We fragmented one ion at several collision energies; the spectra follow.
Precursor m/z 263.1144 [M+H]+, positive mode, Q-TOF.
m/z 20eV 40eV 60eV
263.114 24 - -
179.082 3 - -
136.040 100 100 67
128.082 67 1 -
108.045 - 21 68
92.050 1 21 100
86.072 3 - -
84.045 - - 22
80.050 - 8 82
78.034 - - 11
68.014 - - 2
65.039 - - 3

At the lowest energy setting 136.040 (C7H6NO2+) is the base peak; at the highest, 92.050 (C6H6N+) is.
- So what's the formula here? C12H14N4O3
- Translate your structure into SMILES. Cc1nc(CN(C)C(=O)c2cncc(C)c2O)no1
